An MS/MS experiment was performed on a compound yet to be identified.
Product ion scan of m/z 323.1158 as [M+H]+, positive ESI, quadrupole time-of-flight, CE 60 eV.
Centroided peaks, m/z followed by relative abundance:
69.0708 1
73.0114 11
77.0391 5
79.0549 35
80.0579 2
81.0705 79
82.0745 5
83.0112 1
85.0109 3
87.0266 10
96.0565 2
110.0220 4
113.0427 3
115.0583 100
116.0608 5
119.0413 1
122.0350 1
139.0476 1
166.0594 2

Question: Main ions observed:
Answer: 115.0583 C6H11S+; 81.0705 C6H9+; 73.0114 C3H5S+
Question: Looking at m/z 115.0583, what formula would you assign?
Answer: C6H11S+
Question: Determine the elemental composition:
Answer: C12H17F3N4OS
Question: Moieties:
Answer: urea, thioether, pyrazole, trifluoromethyl
Question: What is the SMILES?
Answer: CC1(CNC(=O)Nc2cnn(CC(F)(F)F)c2)CCCS1
